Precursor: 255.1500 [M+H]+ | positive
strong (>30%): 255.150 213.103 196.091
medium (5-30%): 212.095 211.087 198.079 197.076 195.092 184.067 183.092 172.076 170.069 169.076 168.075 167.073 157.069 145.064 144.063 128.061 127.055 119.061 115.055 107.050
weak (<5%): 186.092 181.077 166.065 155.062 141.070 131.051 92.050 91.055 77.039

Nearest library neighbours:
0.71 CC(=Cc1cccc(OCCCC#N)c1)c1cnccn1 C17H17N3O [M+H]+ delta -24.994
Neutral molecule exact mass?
254.1419
Neutral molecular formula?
C16H18N2O
Annotated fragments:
213.103 C13H13N2O+; 212.095 C13H12N2O+; 211.087 C13H11N2O+; 198.079 C12H10N2O+; 195.092 C13H11N2+
Neutral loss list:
C3H6 (propene) to 213.103
Functional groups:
benzene ring
SMILES:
CC(=Cc1ccc(OC(C)C)cc1)c1cnccn1
Chemical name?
2-{1-[4-(propan-2-yloxy)phenyl]prop-1-en-2-yl}pyrazine
MS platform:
Bruker timsTOF Pro 2
Which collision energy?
stepped 20/40/60 eV
